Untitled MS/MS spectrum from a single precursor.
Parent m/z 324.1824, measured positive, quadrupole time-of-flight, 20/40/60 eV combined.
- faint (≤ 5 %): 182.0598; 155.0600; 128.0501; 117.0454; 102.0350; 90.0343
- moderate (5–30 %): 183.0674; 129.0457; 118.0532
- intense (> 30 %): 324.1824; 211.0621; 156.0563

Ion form [M+H]+; neutral M computed as 324.1824 - 1.0073 = 323.1751.
Tolerance 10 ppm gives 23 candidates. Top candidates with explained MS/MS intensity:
C18H21N5O +1.6 ppm, 100%
C16H26N3O2P -3.5 ppm, 79%
C18H26FNOS +9.9 ppm, 76%
Note: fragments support C18H21N5O best. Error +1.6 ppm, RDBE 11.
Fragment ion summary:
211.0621 C11H7N4O+, loss of C7H15N
183.0674 C10H7N4+, loss of C8H15NO
156.0563 C9H6N3+, loss of C9H16N2O
128.0501 C9H6N+, loss of C9H16N4O
90.0343 C6H4N+, loss of C12H18N4O
All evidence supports C18H21N5O with the connectivity CC(C)C1CCCN1C(=O)c1ccc(-n2ncc(C#N)c2N)cc1.
